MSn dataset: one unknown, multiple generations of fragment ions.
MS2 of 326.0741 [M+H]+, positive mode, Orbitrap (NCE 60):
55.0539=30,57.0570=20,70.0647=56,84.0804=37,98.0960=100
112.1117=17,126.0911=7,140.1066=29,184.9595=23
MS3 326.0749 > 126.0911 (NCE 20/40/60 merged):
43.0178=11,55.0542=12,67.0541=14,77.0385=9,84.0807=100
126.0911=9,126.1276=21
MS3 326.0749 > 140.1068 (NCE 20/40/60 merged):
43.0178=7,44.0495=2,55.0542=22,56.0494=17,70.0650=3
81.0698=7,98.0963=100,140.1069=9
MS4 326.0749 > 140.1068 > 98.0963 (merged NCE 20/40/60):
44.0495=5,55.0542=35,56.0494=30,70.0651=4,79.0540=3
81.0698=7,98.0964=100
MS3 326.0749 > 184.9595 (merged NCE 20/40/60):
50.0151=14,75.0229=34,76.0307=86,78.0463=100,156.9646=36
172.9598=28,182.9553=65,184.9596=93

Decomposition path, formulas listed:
C15H21BrNO2+ -(C8H9BrO)-> C7H12NO+
C15H21BrNO2+ -(C7H7BrO)-> C8H14NO+ -(C2H2O)-> C6H12N+
C15H21BrNO2+ -(C8H15NO)-> C7H6BrO+
- What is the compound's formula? C15H20BrNO2
- Can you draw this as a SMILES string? CC1CCCC(C)N1C(=O)COc1ccc(Br)cc1
